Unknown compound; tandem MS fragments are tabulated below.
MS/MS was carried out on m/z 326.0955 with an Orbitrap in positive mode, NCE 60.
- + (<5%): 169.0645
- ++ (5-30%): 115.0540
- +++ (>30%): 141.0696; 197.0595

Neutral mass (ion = [M+H]+): 326.0955 - 1.0073 = 325.0882 Da.
Mass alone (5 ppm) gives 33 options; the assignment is C17H15N3O2S, error -0.8 ppm, RDBE 12.
Annotated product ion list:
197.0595 C13H9O2+, loss of C4H7N3S
169.0645 C12H9O+, loss of C5H7N3OS
141.0696 C11H9+, loss of C6H7N3O2S
Explained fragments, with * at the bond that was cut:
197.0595 *C(=O)c1ccc(Oc2ccccc2)cc1
169.0645 *c1ccc(Oc2ccccc2)cc1
It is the C17H15N3O2S compound drawn as CCc1nnc(NC(=O)c2ccc(Oc3ccccc3)cc2)s1.
